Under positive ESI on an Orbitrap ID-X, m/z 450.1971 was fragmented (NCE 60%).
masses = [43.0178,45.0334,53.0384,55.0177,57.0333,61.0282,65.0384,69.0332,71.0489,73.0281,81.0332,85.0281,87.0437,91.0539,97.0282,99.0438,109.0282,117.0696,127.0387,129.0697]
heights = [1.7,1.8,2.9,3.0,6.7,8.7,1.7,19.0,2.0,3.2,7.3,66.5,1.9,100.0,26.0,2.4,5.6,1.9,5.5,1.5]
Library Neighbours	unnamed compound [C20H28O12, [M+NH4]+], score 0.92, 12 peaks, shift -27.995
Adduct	[M+NH4]+
Formula	C19H28O11
Diagnostic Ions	91.0539 = benzyl/tropylium
Class	Organooxygen compounds / Carbohydrates and carbohydrate conjugates
Smiles	OCC1OC(OCC2OC(OCc3ccccc3)C(O)C(O)C2O)C(O)C(O)C1O
Name	Benzyl gentiobioside
